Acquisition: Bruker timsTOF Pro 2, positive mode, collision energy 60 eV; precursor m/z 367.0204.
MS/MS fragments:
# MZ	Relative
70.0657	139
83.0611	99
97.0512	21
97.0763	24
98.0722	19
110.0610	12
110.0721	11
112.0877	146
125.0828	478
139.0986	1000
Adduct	[M+H]+
Neutral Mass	366.0120
Precursor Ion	C12H14Cl2FN4O2S+
Fragments	112.0877 C5H10N3+
Formula	C12H13Cl2FN4O2S
Rdbe	7
Groups	aniline nitrogen; sulfonamide; benzene ring; aryl fluoride; aryl chloride
Smiles	CC(C)c1nc(NS(=O)(=O)c2c(Cl)cc(F)cc2Cl)n(C)n1
Name	2,6-dichloro-4-fluoro-N-[1-methyl-3-(propan-2-yl)-1H-1,2,4-triazol-5-yl]benzene-1-sulfonamide
